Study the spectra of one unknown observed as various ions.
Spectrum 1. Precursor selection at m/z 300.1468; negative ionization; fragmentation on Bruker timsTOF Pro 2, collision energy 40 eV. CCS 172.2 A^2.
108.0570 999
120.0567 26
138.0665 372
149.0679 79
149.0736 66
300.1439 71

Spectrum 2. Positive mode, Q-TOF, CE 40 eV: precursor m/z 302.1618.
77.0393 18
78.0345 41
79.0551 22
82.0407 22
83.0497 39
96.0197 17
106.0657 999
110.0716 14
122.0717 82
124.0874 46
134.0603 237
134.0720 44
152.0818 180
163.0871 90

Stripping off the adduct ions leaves 301.1541 from 300.1468 as [M-H]-, 301.1545 from 302.1618 as [M+H]+.
FORMULA: C15H19N5O2
FRAGMENTS: from the [M-H]- precursor, 149.0736 C8H9N2O-, 138.0665 C6H8N3O-, 108.0570 C5H6N3-
SMILES: CCc1cccnc1C(=O)NCC1CCOC1c1ncn[nH]1
NAME: 3-ethyl-N-{[(2S,3S)-2-(1H-1,2,4-triazol-5-yl)oxolan-3-yl]methyl}pyridine-2-carboxamide
